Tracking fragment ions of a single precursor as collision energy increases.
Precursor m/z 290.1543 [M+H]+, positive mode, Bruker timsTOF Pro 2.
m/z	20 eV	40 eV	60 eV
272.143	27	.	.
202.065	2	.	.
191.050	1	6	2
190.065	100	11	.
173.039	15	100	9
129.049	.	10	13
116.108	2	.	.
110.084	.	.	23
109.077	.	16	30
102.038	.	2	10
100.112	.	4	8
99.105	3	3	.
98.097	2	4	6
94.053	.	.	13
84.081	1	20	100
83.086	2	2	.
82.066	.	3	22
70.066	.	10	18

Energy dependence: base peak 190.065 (C6H12N3O2S+) at low CE -> 84.081 (C5H10N+) at high CE.
Fragments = 272.143 C12H22N3O2S+; 190.065 C6H12N3O2S+; 173.039 C6H9N2O2S+; 129.049 C5H9N2S+; 110.084 C6H10N2+; 109.077 C6H9N2+; 94.053 C5H6N2+; 84.081 C5H10N+
Formula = C12H23N3O3S
Smiles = CCC(O)(CC)CNS(=O)(=O)c1c[nH]c(C(C)C)n1
Name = 3-{[2-(propan-2-yl)-1H-imidazole-4-sulfonamido]methyl}pentan-3-ol
